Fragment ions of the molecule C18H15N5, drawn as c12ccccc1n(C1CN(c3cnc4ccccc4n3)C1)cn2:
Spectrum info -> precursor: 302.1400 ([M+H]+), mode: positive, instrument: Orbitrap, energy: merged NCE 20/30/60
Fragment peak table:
104.0494 (4), 129.0447 (25, C8H5N2+), 130.0399 (4), 131.0603 (36, C8H7N2+), 145.0760 (4, C9H9N2+), 147.0552 (42), 157.0761 (12, C10H9N2+), 183.0793 (3, C11H9N3+), 184.0870 (100, C11H10N3+), 302.1399 (51, C18H16N5+)
